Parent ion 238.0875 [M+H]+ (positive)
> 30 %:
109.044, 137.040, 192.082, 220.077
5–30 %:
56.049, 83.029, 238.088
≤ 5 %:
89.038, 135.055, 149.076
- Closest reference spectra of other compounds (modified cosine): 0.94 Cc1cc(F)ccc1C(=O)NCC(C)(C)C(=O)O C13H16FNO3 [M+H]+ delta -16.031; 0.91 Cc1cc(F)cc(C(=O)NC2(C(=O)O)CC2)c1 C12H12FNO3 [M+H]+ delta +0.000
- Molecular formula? C12H12FNO3
- Proposed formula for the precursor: C12H13FNO3+
- Fragment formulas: 220.077 C12H11FNO2+; 137.040 C8H6FO+; 109.044 C7H6F+
- Can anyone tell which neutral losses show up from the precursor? H2O (water) to 220.077
- Report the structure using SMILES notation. Cc1ccc(F)c(C(=O)NC2(C(=O)O)CC2)c1
- Which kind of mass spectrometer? Orbitrap ID-X
- CE: merged NCE 15/20/60
